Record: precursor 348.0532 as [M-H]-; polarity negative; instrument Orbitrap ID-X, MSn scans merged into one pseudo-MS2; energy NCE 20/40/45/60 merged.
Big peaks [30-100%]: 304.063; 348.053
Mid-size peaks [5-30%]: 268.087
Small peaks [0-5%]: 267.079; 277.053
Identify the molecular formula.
C19H12ClN3O2
What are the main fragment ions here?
304.063 C18H11ClN3-, 268.087 C18H10N3-
So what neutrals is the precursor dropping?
CO2 (carbon dioxide) to 304.063
Unsaturation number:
15
How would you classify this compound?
Naphthyridines
Structure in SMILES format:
Clc1cccc(Nc2nc3cc(C(=O)O)ccc3c3cnccc23)c1
Identify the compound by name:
Silmitasertib
